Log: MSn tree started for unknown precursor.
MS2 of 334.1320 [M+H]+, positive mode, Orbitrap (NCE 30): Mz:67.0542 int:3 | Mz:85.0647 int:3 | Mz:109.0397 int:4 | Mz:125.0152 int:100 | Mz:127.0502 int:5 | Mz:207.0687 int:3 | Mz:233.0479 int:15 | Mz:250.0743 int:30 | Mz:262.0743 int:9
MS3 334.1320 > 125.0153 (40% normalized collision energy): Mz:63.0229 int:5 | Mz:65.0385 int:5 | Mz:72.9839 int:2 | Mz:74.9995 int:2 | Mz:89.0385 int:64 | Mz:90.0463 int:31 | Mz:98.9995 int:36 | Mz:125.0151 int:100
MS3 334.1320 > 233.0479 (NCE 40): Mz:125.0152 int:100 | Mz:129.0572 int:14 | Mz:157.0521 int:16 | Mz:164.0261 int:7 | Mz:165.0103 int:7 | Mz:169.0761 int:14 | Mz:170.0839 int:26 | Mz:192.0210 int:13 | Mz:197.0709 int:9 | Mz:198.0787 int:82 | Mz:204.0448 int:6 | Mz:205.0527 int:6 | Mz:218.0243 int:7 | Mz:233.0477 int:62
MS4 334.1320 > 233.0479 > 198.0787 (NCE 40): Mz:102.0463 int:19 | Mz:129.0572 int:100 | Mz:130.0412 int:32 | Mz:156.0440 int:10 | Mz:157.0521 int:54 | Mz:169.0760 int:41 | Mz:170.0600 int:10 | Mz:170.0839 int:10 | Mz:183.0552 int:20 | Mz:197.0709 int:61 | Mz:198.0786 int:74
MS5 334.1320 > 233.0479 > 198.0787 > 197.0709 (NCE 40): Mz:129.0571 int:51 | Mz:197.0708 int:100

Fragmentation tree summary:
C17H21ClN3O2+ -(C10H15N3O2)-> C7H6Cl+
C17H21ClN3O2+ -(C5H11NO)-> C12H10ClN2O+ -(Cl)-> C12H10N2O+ -(H)-> C12H9N2O+
Question: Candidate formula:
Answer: C17H20ClN3O2
Question: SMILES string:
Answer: Cc1cc(C(=O)NCc2ccccc2Cl)n(C2CCOCC2)n1
